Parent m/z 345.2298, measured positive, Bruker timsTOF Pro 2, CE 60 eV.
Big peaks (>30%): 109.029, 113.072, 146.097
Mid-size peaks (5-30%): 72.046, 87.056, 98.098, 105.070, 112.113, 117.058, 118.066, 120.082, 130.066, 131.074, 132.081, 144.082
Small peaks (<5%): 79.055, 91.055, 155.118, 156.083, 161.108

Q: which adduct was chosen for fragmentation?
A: [M+H]+
Q: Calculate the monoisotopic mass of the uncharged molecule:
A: 344.2212
Q: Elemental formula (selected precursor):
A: C19H29N4O2+
Q: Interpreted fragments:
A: 146.097 C10H12N+; 144.082 C10H10N+; 113.072 C5H9N2O+; 87.056 C3H7N2O+; 72.046 C3H6NO+
Q: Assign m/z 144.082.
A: C10H10N+
Q: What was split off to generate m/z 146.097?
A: C9H17N3O2
Q: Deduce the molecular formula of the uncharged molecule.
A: C19H28N4O2
Q: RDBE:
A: 8
Q: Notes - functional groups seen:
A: amide, tertiary amine, aniline nitrogen, benzene ring
Q: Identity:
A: 2-[(carbamoylmethyl)(cyclopentyl)amino]-N-[2-(2,3-dihydro-1H-indol-1-yl)ethyl]acetamide
Q: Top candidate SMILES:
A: NC(=O)CN(CC(=O)NCCN1CCc2ccccc21)C1CCCC1
